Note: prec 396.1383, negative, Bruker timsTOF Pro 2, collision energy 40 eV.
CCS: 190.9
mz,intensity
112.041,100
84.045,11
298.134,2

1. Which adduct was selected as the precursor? [M+HCOO]-
2. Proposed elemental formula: C17H19F2N3O3
3. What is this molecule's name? 1-{1-[2-(2,5-difluorophenyl)acetyl]azetidin-3-yl}-N-methyl-5-oxopyrrolidine-3-carboxamide
4. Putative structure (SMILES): N1(C(=O)Cc2cc(F)ccc2F)CC(N2CC(C(=O)NC)CC2=O)C1
